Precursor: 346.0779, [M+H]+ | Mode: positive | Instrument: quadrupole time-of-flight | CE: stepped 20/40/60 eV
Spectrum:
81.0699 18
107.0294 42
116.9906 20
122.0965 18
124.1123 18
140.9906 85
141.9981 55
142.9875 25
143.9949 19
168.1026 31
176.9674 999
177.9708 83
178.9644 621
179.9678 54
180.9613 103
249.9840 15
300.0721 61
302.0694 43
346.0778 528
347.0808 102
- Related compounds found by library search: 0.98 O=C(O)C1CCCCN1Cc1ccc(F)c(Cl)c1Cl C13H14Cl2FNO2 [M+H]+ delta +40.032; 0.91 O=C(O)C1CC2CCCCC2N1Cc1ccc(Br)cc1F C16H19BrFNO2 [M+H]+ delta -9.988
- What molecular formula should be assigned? C16H18Cl2FNO2
- Determine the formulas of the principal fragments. 300.0721 C15H17Cl2FN+; 176.9674 C7H4Cl2F+; 141.9981 C7H4ClF+; 140.9906 C7H3ClF+; 107.0294 C7H4F+
- Which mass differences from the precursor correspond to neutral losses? CH2O2 (formic acid (or H2O + CO)) to 300.0721
- Structure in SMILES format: O=C(O)C1CC2CCCCC2N1Cc1ccc(F)c(Cl)c1Cl
